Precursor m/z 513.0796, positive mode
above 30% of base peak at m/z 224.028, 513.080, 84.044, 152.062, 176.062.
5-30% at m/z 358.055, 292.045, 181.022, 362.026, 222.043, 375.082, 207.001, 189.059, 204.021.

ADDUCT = [M+H]+
FORMULA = C24H16Cl2F2N6O
PRECURSOR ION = C24H17Cl2F2N6O+
SMILES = CC1=C(C(=O)Nc2cc3cn[nH]c3cc2F)C(c2ccc(Cl)cc2F)N=C(c2ccnc(Cl)c2)N1
INSTRUMENT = Orbitrap ID-X
COLLISION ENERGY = 20% (normalized)
